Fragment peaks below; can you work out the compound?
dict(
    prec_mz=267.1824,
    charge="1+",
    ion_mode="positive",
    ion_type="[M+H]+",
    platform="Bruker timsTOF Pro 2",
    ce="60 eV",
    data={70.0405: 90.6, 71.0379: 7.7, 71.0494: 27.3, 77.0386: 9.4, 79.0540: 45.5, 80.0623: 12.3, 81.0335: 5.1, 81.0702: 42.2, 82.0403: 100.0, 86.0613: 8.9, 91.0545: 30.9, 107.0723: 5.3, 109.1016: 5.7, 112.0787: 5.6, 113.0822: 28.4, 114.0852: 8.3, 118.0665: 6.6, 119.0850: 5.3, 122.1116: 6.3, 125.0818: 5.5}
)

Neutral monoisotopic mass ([M+H]+): 267.1824 - 1.0073 = 266.1751 Da
Got 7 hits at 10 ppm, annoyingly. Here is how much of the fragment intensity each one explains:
C10H23FN4O3 -1.1 ppm, 17%
C11H27N2O3P -3.0 ppm, 15%
C13H22N4O2 +3.2 ppm, 93%
C10H26N4O2S -9.5 ppm, 10%
C13H22N4O2 accounts for the largest share of fragment intensity and is selected (+3.2 ppm, RDBE 5).
With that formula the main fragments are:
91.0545 C7H7+, loss of C6H16N4O2
82.0403 C3H4N3+, loss of C10H19NO2
81.0702 C6H9+, loss of C7H14N4O2
79.0540 C6H7+, loss of C7H16N4O2
70.0405 C2H4N3+, loss of C11H19NO2
Which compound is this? N-methyl-2-(propan-2-yl)-N-[(4H-1,2,4-triazol-3-yl)methyl]oxane-3-carboxamide, C13H22N4O2, SMILES CC(C)C1OCCCC1C(=O)N(C)Cc1nnc[nH]1.
Heads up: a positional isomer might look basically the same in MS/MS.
